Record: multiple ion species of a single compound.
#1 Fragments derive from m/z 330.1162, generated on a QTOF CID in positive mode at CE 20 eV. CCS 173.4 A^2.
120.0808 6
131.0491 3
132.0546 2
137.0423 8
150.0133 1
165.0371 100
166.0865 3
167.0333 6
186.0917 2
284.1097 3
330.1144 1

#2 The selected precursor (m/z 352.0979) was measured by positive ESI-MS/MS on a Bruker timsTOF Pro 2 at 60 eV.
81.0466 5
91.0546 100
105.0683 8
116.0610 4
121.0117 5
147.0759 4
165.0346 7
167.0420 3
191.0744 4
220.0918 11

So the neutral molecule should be 329.1089 from 330.1162 as [M+H]+, 329.1087 from 352.0979 as [M+Na]+.
{"formula": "C18H19NO3S", "fragments": "from the [M+H]+ precursor, 165.0371 C9H9OS+, 137.0423 C8H9S+, 131.0491 C9H7O+, 120.0808 C8H10N+", "smiles": "Cc1ccsc1C1CC1C(=O)NC(Cc1ccccc1)C(=O)O"}
